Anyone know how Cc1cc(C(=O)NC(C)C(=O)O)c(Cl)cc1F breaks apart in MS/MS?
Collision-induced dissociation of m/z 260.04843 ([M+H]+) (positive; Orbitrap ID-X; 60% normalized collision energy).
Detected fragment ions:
High:
171.00043 [C8H5ClFO+] 143.00552 [C7H5ClF+]
Mid:
182.08093 167.05743 166.04956 118.06477 108.03661 [C7H5F+] 107.02881 [C7H4F+] 93.06951 91.05385 [C7H7+]
Low:
146.05971 119.04879 [C8H7O+] 116.98985 108.08038 95.04880
